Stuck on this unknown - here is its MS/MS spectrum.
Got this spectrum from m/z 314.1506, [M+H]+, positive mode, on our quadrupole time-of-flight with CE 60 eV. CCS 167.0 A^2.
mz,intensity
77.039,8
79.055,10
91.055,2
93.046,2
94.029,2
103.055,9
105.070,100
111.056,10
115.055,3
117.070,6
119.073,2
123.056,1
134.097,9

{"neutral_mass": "313.1426", "precursor_ion": "C17H20N3O3+", "formula": "C17H19N3O3", "groups": "amide, benzene ring, pyridine", "smiles": "CC(=O)N(CCc1ccccc1)CC(=O)Nc1ncccc1O", "name": "N-(3-hydroxypyridin-2-yl)-2-[N-(2-phenylethyl)acetamido]acetamide"}
